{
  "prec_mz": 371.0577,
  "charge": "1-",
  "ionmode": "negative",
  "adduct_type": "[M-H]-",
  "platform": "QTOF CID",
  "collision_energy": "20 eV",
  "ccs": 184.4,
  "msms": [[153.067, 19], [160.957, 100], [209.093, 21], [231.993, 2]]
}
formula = C16H18Cl2N2O4
smiles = CC(Oc1ccc(Cl)cc1Cl)C(=O)NC1CC(=O)N(C(C)C)C1=O
name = 2-(2,4-dichlorophenoxy)-N-[2,5-dioxo-1-(propan-2-yl)pyrrolidin-3-yl]propanamide
